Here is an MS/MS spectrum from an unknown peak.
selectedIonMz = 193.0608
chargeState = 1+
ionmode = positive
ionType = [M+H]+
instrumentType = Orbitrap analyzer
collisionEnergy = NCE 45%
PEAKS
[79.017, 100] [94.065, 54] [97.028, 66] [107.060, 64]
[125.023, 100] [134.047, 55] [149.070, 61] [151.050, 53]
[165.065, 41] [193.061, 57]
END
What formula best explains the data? C9H8N2O3. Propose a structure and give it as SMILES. Cn1c(=O)[nH]c2cc(C(=O)O)ccc21.
